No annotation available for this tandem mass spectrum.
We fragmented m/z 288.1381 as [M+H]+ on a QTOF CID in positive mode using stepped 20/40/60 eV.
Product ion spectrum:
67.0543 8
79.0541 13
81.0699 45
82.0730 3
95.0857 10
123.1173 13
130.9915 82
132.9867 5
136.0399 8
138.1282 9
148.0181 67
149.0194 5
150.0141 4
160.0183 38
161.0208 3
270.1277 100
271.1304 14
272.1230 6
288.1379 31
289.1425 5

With [M+H]+ as the ion type, we get M = 288.1381 - 1.0073 = 287.1308.
Tolerance 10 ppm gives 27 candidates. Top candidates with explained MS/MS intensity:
C12H18F5NO -0.1 ppm, 85%
C20H17NO -0.7 ppm, 69%
C12H21N3O3S +1.6 ppm, 91%
Chosen: C12H21N3O3S. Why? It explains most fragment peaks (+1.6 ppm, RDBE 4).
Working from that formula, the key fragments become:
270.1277 C12H20N3O2S+, loss of water (H2O)
150.0141 C6H4N3S+, loss of C6H18O3
138.1282 C9H16N+, loss of C3H6N2O3S
130.9915 C3H3N2O2S+, loss of C9H19NO
123.1173 C9H15+, loss of C3H7N3O3S
95.0857 C7H11+, loss of C5H11N3O3S
81.0699 C6H9+, loss of C6H13N3O3S
79.0541 C6H7+, loss of C6H15N3O3S
67.0543 C5H7+, loss of C7H15N3O3S
Thus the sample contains N-{[1-(2-hydroxyethyl)cyclohexyl]methyl}-1H-imidazole-4-sulfonamide (C12H21N3O3S), drawn as O=S(=O)(NCC1(CCO)CCCCC1)c1c[nH]cn1.
